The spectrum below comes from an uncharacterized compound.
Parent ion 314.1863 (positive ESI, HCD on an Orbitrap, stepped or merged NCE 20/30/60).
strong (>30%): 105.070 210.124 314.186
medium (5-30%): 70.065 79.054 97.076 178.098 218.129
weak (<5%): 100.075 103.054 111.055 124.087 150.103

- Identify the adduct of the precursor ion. [M+H]+
- Elemental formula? C18H23N3O2
- Structure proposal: c1cccc(C)c1Cn1c(N2CCCC2)nc(COC)cc1=O
